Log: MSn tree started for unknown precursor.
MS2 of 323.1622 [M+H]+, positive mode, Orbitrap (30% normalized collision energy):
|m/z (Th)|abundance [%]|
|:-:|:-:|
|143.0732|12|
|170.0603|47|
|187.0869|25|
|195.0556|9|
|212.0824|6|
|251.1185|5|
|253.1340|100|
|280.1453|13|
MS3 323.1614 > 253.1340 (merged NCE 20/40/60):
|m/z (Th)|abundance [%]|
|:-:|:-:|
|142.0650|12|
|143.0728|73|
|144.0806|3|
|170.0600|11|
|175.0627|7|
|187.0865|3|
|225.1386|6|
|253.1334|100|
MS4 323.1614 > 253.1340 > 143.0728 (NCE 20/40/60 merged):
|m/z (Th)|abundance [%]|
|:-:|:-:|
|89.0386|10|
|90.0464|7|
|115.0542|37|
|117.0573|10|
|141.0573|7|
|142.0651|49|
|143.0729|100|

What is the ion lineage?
C17H19N6O+ -(CH2N4)-> C16H17N2O+ -(C6H8NO)-> C10H9N+
{"formula": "C17H18N6O", "smiles": "Cc1ccnc2ccc(C(=O)NC3(c4nn[nH]n4)CCCC3)cc12"}
